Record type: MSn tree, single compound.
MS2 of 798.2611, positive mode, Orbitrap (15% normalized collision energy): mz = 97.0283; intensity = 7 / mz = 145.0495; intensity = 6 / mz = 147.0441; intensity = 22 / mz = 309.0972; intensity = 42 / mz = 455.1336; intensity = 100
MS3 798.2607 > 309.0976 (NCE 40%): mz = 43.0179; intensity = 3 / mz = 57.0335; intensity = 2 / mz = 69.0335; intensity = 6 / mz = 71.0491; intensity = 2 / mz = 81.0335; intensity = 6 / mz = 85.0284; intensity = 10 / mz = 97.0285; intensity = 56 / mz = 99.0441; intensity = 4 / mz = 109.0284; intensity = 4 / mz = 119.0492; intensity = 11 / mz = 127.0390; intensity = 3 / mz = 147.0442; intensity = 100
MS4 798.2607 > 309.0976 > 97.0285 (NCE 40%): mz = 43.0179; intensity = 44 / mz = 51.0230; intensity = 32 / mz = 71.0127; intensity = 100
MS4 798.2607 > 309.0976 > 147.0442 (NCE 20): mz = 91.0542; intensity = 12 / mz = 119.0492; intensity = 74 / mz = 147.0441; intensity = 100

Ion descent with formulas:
C39H44NO17+ -(C24H27NO10)-> C15H17O7+ -(C10H12O5)-> C5H5O2+
C39H44NO17+ -(C24H27NO10)-> C15H17O7+ -(C6H10O5)-> C9H7O2+
{"adduct": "[M+NH4]+", "formula": "C39H40O17", "smiles": "O=C(C=Cc1ccc(O)cc1)OCC1OC(OC2(CO)OC(CO)C(OC(=O)C=Cc3ccc(O)cc3)C2O)C(OC(=O)C=Cc2ccc(O)cc2)C(O)C1O", "name": "Myricadenin A"}
